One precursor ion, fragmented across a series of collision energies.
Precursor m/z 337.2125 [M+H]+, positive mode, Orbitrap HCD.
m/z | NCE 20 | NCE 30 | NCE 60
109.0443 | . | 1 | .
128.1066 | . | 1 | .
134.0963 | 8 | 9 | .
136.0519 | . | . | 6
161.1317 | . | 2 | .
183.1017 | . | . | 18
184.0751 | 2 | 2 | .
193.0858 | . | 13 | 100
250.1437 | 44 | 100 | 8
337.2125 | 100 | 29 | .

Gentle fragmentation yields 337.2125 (C18H29N2O4+) as the main ion, while stronger fragmentation makes 193.0858 (C11H13O3+) the main ion.
Formula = C18H28N2O4
Smiles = CCOc1cc(OCC)cc(C(=O)NCCCN2CCOCC2)c1
Name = 3,5-diethoxy-N-(3-morpholin-4-ylpropyl)benzamide
